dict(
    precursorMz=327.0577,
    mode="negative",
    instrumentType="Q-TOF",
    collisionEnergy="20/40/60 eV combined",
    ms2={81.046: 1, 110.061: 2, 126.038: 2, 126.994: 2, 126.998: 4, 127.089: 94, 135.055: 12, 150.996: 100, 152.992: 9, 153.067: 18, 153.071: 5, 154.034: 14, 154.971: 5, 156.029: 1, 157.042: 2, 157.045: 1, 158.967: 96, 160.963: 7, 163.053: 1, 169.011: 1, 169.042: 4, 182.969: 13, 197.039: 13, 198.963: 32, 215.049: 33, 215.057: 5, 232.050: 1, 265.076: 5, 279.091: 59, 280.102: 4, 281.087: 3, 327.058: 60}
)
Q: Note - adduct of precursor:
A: [M-H]-
Q: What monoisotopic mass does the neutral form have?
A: 328.0648
Q: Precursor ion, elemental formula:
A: C14H16ClN2O3S-
Q: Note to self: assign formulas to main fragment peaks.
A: 215.049 C8H11N2O3S-, 198.963 C8H4ClO2S-, 158.967 C6H4ClOS-, 150.996 C6H3N2OS-, 127.089 C6H11N2O-
Q: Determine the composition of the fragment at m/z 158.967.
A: C6H4ClOS-
Q: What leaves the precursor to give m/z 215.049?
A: C6H5Cl
Q: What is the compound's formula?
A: C14H17ClN2O3S
Q: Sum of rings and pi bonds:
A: 7
Q: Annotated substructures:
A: amide, benzene ring, piperidine, aryl chloride
Q: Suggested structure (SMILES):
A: NC(=O)C1CCCN(C(=O)CS(=O)c2cccc(Cl)c2)C1
